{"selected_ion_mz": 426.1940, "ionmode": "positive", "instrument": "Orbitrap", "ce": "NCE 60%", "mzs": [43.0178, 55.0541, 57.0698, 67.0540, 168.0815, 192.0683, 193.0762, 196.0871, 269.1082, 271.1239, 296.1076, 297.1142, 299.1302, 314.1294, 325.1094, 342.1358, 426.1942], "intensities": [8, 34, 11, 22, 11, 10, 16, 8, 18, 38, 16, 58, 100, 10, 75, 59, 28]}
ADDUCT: [M+H]+
FORMULA: C25H23N5O2
SMILES: O=C(NC1CCOCC1)c1ccc(-c2cc(-c3cn[nH]c3-c3ccccn3)ccn2)cc1
